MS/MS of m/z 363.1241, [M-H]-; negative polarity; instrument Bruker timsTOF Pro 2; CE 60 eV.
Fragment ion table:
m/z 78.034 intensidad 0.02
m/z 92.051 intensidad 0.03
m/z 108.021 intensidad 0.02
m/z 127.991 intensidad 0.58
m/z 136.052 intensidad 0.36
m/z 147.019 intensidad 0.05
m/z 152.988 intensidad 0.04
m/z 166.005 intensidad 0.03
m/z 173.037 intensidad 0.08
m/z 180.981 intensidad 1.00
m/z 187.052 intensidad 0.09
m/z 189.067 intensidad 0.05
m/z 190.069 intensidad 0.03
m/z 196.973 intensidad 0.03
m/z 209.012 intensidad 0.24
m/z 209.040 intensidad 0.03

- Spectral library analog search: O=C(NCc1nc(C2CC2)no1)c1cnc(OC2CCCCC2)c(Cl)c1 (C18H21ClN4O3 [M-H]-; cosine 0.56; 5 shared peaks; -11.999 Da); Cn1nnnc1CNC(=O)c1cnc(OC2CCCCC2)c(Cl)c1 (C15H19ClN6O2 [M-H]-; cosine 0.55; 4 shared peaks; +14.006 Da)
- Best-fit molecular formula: C17H21ClN4O3
- Which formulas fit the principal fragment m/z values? 187.052 C10H7N2O2-; 180.981 C7H2ClN2O2-; 152.988 C6H2ClN2O-; 136.052 C6H6N3O-; 127.991 C5H3ClNO-
- Candidate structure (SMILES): CCOc1ncc(C(=O)NC(c2nc(C3CC3)no2)C(C)C)cc1Cl
